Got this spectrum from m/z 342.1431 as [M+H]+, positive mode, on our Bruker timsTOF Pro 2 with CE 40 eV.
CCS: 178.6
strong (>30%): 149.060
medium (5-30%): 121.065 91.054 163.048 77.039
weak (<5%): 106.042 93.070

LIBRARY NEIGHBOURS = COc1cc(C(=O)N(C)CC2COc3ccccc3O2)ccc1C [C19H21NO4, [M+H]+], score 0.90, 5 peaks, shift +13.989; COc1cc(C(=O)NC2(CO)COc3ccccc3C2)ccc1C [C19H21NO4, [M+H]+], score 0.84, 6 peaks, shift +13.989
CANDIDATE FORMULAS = C12H24ClN3O6 (+1.3 ppm), C16H18F3N3O2 (+2.1 ppm), C10H23N5O6S (-3.2 ppm), C13H25ClFN3O2S (+5.3 ppm), C15H26ClF2NOS (-9.8 ppm); 58 CHNOPSFCl formulas within 10 ppm
FORMULA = C16H18F3N3O2
SMILES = COc1cc(C(=O)N(C)Cc2nccn2CC(F)(F)F)ccc1C
